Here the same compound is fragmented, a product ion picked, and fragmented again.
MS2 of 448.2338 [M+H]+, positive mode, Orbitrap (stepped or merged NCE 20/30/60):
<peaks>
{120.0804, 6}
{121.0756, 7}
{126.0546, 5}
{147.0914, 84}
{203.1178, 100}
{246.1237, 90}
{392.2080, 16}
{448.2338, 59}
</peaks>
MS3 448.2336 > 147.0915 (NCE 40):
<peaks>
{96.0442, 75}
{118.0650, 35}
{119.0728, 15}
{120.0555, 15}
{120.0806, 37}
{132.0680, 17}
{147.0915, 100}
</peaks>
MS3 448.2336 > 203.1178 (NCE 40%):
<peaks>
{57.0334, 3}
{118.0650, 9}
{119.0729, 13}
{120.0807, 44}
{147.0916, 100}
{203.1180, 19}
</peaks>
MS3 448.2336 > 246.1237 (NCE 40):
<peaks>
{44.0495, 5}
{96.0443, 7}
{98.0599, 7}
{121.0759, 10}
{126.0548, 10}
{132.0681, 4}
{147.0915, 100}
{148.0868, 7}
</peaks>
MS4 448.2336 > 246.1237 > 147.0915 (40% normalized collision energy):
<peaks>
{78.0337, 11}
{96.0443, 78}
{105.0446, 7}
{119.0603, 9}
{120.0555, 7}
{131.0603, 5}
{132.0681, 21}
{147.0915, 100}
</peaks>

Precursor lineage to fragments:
C25H30N5O3+ -(C16H19N3O3)-> C9H11N2+
C25H30N5O3+ -(C13H15N3O2)-> C12H15N2O+
C25H30N5O3+ -(C12H14N2O)-> C13H16N3O2+ -(C4H5NO2)-> C9H11N2+
What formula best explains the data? C25H29N5O3. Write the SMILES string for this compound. CCC(=O)N1CCc2cc(N3CC(C(=O)N4CCN(c5ccccn5)CC4)CC3=O)ccc21. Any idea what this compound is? 1-(1-PROPANOYL-2,3-DIHYDRO-1H-INDOL-5-YL)-4-[4-(PYRIDIN-2-YL)PIPERAZINE-1-CARBONYL]PYRROLIDIN-2-ONE.
